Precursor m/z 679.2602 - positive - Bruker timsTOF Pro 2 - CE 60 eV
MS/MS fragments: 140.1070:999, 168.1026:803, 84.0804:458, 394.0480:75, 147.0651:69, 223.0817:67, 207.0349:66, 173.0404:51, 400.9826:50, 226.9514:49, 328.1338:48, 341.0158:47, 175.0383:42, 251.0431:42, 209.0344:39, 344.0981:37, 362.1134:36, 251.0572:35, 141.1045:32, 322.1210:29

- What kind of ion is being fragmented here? [2M+H]+
- Give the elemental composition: C15H21N3O4S
- Compound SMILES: CCC(=O)N1CCCCC1C(=O)Nc1nc(CC(=O)OC)cs1
